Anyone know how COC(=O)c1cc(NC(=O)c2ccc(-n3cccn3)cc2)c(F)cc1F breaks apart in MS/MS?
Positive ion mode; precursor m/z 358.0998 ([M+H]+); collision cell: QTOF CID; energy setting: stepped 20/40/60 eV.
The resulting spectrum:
M/Z: 326.074, 171.056, 358.101, 143.061, 116.050, 306.067, 186.036, 278.073, 117.048, 152.015, 142.053, 145.076, 182.004, 250.077, 89.039, 118.061
Abund: 999, 933, 797, 345, 254, 250, 150, 144, 88, 86, 85, 70, 63, 58, 47, 38
